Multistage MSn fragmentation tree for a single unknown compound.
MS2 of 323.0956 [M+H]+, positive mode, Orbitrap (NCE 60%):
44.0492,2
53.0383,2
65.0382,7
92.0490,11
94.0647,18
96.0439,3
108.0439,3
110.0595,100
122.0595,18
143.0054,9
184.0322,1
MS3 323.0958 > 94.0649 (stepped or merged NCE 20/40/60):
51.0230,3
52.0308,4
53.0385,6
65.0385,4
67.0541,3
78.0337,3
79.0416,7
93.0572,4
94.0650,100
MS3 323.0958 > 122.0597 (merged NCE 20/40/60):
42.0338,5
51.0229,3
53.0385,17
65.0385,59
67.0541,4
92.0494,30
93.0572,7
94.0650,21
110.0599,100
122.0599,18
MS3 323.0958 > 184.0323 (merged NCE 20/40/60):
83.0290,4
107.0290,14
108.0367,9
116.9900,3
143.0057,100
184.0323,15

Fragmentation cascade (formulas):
C16H17ClFN2O2+ -(C10H9ClFNO2)-> C6H8N+
C16H17ClFN2O2+ -(C9H9ClFNO)-> C7H8NO+
C16H17ClFN2O2+ -(C7H9NO2)-> C9H8ClFN+
- So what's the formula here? C16H16ClFN2O2
- Deduced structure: COc1ncccc1CN(C)C(=O)Cc1c(F)cccc1Cl
- Any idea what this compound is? 2-(2-CHLORO-6-FLUOROPHENYL)-N-[(2-METHOXYPYRIDIN-3-YL)METHYL]-N-METHYLACETAMIDE
